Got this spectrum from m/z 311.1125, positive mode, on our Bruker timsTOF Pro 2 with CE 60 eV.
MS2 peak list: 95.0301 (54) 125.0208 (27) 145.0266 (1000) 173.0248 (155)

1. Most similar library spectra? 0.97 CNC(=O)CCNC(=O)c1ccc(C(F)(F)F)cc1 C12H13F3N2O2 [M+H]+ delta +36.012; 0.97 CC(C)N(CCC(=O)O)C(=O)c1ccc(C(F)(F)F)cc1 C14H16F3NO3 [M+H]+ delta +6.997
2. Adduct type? [M+H]+
3. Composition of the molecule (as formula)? C14H13F3N4O
4. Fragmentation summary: 145.0266 C7H4F3+
5. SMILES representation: O=C(NCc1nncn1C1CC1)c1ccc(C(F)(F)F)cc1
6. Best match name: N-[(4-cyclopropyl-4H-1,2,4-triazol-3-yl)methyl]-4-(trifluoromethyl)benzamide
